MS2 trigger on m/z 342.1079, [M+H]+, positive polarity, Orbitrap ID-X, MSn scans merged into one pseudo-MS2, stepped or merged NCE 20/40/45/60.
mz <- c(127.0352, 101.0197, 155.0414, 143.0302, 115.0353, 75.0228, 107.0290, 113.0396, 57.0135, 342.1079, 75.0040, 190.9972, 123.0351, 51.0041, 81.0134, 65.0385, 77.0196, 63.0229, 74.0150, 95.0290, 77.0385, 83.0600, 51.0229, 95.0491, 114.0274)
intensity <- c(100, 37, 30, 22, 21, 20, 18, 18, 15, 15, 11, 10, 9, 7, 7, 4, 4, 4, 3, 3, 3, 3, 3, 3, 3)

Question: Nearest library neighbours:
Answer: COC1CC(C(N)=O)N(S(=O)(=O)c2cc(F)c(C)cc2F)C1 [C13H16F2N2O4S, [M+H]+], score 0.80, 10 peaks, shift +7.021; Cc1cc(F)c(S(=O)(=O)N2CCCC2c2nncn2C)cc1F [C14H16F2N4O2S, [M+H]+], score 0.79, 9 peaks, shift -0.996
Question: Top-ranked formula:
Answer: C15H17F2N3O2S
Question: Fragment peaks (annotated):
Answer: 190.9972 C7H5F2O2S+, 127.0352 C7H5F2+, 115.0353 C6H5F2+, 107.0290 C7H4F+, 95.0290 C6H4F+
Question: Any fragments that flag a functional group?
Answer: 77.0385 = phenyl
Question: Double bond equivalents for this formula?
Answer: 8
Question: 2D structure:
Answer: Cc1cnn(C2CCN(S(=O)(=O)c3cc(F)c(C)cc3F)C2)c1
Question: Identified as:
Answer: 1-[1-(2,5-difluoro-4-methylbenzenesulfonyl)pyrrolidin-3-yl]-4-methyl-1H-pyrazole
